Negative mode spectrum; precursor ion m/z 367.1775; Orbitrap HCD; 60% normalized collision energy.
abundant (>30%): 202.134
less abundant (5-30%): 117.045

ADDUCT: [M+HCOO]-
FORMULA: C19H22N4O
FRAGMENTS: 117.045 C7H5N2-
RDBE: 11
SMILES: c1ccc(NC(=O)NC(c2nc3ccccc3[nH]2)C(C)CC)cc1
